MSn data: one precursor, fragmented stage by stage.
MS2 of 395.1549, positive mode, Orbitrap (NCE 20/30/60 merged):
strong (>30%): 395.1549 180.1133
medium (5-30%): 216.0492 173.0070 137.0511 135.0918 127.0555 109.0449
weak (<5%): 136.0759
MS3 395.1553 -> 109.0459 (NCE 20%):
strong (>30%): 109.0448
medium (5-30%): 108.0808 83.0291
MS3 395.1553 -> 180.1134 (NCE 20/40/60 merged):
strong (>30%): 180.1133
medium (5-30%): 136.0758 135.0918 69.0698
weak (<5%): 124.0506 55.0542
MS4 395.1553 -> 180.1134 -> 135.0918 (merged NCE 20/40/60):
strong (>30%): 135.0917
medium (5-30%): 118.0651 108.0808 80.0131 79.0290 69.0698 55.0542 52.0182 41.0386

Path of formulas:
C18H24FN4O3S+ -(C9H10FNO2S)-> C9H14N3O+ -(CH3NO)-> C8H11N2+
Which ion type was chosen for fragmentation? [M+H]+. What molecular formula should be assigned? C18H23FN4O3S. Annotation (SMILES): Cc1cc(S(=O)(=O)NCCOc2cc(N3CCCCC3)ncn2)ccc1F.
